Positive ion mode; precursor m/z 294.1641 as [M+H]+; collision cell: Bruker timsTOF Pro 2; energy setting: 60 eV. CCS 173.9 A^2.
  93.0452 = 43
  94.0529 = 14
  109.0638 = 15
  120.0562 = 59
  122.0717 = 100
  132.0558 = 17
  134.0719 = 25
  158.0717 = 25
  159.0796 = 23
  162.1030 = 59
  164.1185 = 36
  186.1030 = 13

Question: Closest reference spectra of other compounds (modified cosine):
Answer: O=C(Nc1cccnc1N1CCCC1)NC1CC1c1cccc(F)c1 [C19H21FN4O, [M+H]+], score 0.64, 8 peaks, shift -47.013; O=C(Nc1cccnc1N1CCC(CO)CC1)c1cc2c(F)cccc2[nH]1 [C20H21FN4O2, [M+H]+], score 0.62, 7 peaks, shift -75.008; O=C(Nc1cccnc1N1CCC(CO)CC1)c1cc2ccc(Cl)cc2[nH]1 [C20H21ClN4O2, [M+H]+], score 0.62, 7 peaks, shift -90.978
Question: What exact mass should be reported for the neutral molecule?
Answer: 293.1562
Question: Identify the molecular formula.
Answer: C15H23N3OS
Question: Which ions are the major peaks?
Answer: 164.1185 C9H14N3+; 162.1030 C9H12N3+; 158.0717 C9H8N3+; 134.0719 C7H8N3+; 132.0558 C7H6N3+; 122.0717 C6H8N3+; 120.0562 C6H6N3+; 93.0452 C5H5N2+
Question: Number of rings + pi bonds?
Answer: 6
Question: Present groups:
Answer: amide; thioether; pyridine; pyrrolidine
Question: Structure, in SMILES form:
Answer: CC(C)(C)SCC(=O)Nc1cccnc1N1CCCC1
Question: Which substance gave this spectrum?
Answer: 2-(tert-butylsulfanyl)-N-[2-(pyrrolidin-1-yl)pyridin-3-yl]acetamide
